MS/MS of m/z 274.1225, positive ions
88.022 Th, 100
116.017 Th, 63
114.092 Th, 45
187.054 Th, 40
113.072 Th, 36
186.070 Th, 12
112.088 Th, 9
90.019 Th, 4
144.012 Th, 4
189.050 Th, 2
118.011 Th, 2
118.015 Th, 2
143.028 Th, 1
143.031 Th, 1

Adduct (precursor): [M+H]+
What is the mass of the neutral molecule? 273.1147
Which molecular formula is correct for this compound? C11H19N3O3S
Contained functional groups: amide; lactam; thioether
Can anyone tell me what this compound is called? 2-methyl-N-{2-[2-(4-oxo-1,3-thiazolidin-3-yl)acetamido]ethyl}propanamide
Predicted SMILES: CC(C)C(=O)NCCNC(=O)CN1CSCC1=O
MS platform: Bruker timsTOF Pro 2
CE: 40 eV
Collision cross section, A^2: 161.1
